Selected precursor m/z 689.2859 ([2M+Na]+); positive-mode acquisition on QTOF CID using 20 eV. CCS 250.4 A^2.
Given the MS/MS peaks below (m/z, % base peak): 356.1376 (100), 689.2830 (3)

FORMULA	C20H19N3O2
